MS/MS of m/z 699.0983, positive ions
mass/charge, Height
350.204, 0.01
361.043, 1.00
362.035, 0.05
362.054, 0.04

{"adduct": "[2M+Na]+", "formula": "C12H13F3N2O4S", "instrument": "Bruker timsTOF Pro 2", "collision_energy": "40 eV", "ccs": "237.3"}
